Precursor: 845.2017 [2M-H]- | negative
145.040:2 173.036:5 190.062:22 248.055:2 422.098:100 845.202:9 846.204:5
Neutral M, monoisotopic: 423.1042
Which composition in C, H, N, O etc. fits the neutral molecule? C19H16F3N3O5
What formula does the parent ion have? C38H31F6N6O10-
Interpreted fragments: 190.062 C9H8N3O2-; 173.036 C9H5N2O2-
Compound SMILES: O=C(O)CC(NC(=O)Cn1c(=O)[nH]c2ccccc21)c1ccc(OC(F)(F)F)cc1
Instrument: Bruker timsTOF Pro 2
Energy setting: stepped 20/40/60 eV
Collision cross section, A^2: 266.8
